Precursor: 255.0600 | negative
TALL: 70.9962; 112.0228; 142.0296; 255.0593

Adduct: [M-H]-
Candidate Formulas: C14H12N2OS (+0.9 ppm), C6H16N4O3S2 (+3.5 ppm), C19H9F (-6.1 ppm); 27 CHNOPSFCl formulas within 10 ppm
Formula: C14H12N2OS
Smiles: C#Cc1cccc(NC(=O)c2sc(C)nc2C)c1
Instrument: Bruker timsTOF Pro 2
Collision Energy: 20 eV
Ccs: 161.6
